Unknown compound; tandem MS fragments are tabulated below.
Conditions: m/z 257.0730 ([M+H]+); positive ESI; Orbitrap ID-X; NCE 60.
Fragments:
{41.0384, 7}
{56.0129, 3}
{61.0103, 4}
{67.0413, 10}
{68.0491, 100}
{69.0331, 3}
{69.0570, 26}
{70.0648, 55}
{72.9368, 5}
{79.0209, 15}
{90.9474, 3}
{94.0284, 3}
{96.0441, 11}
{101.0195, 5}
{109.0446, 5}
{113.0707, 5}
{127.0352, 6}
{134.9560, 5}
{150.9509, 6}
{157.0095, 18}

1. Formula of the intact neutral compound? C11H10F2N2O3
2. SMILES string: NC(=O)N1CC2Oc3c(F)ccc(F)c3OC2C1
